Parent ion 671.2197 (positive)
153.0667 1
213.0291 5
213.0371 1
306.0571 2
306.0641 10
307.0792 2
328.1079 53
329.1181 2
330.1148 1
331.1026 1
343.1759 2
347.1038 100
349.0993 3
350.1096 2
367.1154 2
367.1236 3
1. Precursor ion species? [2M+Na]+
2. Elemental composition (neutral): C15H20N2O4S
3. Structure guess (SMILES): C=CCOc1ccccc1CNC(=O)NC1CCS(=O)(=O)C1
4. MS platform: Bruker timsTOF Pro 2
5. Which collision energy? 20/40/60 eV combined
6. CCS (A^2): 247.0
